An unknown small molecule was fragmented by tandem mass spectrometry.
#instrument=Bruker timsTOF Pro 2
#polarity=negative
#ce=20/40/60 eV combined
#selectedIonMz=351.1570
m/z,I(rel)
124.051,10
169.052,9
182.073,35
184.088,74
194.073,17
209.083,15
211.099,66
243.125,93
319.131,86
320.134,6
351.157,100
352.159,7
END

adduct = [M-H]-
formula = C18H20N6O2
smiles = COC1CC(c2nc(-c3cccnc3)c[nH]2)N(C(=O)Cn2cccn2)C1
